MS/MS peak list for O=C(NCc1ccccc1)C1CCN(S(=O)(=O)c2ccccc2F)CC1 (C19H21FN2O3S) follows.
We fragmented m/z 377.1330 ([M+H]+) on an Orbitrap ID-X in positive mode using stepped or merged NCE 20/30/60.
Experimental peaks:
91.0540; 100 "C7H7+" / 108.0805; 14 "C7H10N+" / 123.0352; 23 / 158.9911; 52 "C6H4FO2S+" / 188.0175; 28 "C7H7FNO2S+" / 242.0647; 47 "C11H13FNO2S+" / 270.0596; 17 "C12H13FNO3S+" / 285.0706; 20 "C12H14FN2O3S+"
